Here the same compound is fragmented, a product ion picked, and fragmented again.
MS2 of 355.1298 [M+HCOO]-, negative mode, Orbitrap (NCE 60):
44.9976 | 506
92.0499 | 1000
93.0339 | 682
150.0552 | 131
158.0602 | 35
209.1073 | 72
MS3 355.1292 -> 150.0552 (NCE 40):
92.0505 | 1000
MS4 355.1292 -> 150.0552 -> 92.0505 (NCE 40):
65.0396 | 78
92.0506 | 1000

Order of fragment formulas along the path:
C19H19N2O5- -(C11H11NO3)-> C8H8NO2- -(C2H2O2)-> C6H6N-
What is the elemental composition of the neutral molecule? C18H18N2O3. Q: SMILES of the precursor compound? C1C(=O)N(c2ccccc2)CC1NC(=O)COc1ccccc1.
